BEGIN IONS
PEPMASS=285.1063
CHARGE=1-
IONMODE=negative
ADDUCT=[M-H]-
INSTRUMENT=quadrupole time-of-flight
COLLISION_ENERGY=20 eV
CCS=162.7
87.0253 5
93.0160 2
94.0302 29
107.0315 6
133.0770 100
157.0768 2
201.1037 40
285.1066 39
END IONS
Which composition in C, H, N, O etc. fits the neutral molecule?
C13H16F2N2O3
Assign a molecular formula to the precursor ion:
C13H15F2N2O3-
What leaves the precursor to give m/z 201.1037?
CH2F2O2
Top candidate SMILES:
CC1CN(c2ncccc2C(=O)O)CC(C)(C(F)F)O1
Which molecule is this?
2-[2-(difluoromethyl)-2,6-dimethylmorpholin-4-yl]pyridine-3-carboxylic acid
